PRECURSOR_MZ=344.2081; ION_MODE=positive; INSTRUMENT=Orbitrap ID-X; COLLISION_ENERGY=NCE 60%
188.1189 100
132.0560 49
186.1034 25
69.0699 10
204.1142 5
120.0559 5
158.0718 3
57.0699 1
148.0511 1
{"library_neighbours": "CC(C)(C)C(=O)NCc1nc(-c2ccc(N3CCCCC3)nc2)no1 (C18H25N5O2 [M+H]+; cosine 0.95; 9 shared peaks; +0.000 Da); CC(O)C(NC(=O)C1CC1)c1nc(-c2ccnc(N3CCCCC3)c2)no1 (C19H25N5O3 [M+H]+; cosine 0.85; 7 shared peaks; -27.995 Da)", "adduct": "[M+H]+", "formula": "C18H25N5O2", "precursor_ion": "C18H26N5O2+", "groups": "amide; pyridine; piperidine", "smiles": "CCCCN(C)C(=O)c1nc(-c2ccnc(N3CCCCC3)c2)no1", "name": "N-BUTYL-N-METHYL-3-[2-(PIPERIDIN-1-YL)PYRIDIN-4-YL]-1,2,4-OXADIAZOLE-5-CARBOXAMIDE"}
